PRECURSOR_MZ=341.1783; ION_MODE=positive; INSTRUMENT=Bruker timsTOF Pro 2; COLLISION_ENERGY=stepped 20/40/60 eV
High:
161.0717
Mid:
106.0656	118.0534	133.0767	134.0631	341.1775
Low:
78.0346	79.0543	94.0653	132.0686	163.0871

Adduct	[M+H]+
Fragments	163.0871 C9H11N2O+, 161.0717 C9H9N2O+
Formula	C19H21FN4O
Smiles	O=C(Nc1c(F)cccc1N1CCCC1)c1ccc(NC2CC2)nc1
Name	6-(cyclopropylamino)-N-[2-fluoro-6-(pyrrolidin-1-yl)phenyl]pyridine-3-carboxamide
